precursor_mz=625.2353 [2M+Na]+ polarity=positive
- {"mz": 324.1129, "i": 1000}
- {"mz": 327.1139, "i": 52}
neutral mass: 301.1227
formula: C16H16FN3O2
rdbe: 10
instrument: Bruker timsTOF Pro 2
collision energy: 20 eV
ccs: 252.0
